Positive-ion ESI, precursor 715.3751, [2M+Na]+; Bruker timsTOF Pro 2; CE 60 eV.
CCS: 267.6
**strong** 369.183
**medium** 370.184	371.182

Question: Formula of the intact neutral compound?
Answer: C16H30N2O4S
